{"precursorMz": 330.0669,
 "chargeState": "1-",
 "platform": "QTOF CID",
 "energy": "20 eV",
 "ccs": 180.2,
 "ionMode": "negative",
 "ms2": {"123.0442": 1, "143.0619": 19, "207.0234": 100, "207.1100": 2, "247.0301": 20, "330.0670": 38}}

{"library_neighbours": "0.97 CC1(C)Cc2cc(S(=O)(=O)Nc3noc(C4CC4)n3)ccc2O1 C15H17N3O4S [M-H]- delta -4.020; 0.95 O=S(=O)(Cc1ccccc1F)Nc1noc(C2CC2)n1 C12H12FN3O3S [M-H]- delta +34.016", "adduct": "[M-H]-", "candidate_formulas": "C14H13N5O3S (+0.8 ppm), C11H11F6N3O2 (-4.1 ppm), C10H21NO7S2 (-5.3 ppm), C15H14N3O4P (+6.0 ppm); 75 CHNOPSFCl formulas within 10 ppm", "formula": "C14H13N5O3S", "fragments": "207.0234 C9H7N2O2S-; 143.0619 C9H7N2-", "smiles": "n1oc(C2CC2)nc1NS(=O)(=O)c1cnn(-c2ccccc2)c1", "name": "N-(5-cyclopropyl-1,2,4-oxadiazol-3-yl)-1-phenyl-1H-pyrazole-4-sulfonamide"}
